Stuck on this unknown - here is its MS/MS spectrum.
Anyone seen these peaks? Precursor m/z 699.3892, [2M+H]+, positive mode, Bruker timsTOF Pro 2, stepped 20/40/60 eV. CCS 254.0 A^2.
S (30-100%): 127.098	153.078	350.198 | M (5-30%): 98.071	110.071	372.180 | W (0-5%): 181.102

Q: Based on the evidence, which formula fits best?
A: C20H23N5O
Q: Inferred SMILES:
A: CCn1cnnc1CNC(=O)NCc1cccc(-c2cccc(C)c2)c1
